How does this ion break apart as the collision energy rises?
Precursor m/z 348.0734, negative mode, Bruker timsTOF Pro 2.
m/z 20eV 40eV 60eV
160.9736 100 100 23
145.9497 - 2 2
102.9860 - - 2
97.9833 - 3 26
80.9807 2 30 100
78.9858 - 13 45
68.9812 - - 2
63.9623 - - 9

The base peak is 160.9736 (C5H5O2S2-) when the collision energy is low and 80.9807 (C4HS-) when it is high.
Q: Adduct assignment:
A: [M-H]-
Q: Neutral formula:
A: C17H19NO3S2
Q: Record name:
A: N-[2-(2,3-dihydro-1H-inden-1-yl)ethyl]-5-methanesulfonylthiophene-2-carboxamide
Q: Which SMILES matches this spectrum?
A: CS(=O)(=O)c1ccc(C(=O)NCCC2CCc3ccccc32)s1
